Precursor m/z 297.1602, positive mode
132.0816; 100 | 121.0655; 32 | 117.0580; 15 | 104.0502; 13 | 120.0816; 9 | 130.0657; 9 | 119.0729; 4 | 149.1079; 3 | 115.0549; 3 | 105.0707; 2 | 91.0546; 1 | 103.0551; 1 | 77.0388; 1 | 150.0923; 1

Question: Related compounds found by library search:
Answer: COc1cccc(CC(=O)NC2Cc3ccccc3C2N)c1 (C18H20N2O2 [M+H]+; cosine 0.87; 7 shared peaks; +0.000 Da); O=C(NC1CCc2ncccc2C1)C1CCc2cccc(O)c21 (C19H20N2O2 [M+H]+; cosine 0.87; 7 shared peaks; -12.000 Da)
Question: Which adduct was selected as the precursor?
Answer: [M+H]+
Question: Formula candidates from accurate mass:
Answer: C18H20N2O2 (+1.5 ppm), C8H18F2N8O2 (+2.9 ppm), C16H25O3P (-4.1 ppm); 25 CHNOPSFCl formulas within 10 ppm
Question: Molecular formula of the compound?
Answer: C18H20N2O2
Question: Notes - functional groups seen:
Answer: amide, methoxy, benzene ring, pyridine
Question: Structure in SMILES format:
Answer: COc1ccc(CC(=O)NCC2(c3ccncc3)CC2)cc1
Question: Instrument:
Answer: Bruker timsTOF Pro 2
Question: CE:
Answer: 40 eV
Question: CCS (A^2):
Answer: 166.9
